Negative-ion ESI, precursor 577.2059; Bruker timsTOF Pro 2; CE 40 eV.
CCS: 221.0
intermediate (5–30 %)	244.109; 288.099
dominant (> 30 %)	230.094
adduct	[2M-H]-
neutral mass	289.1063
formula	C14H15N3O4
precursor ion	C28H29N6O8-
fragments	288.099 C14H14N3O4-; 244.109 C13H14N3O2-; 230.094 C12H12N3O2-
smiles	Cc1cc(C(=O)Nc2cccc(OCC(=O)O)c2)n(C)n1
